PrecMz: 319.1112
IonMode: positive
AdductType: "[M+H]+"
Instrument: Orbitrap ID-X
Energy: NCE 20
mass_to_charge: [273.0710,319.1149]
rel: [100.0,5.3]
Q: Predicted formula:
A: C16H18N2O3S
Q: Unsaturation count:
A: 9
Q: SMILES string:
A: CCOC(=O)c1c(NC(=O)c2cccnc2)sc(C)c1CC
Q: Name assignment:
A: GNF-Pf-1575
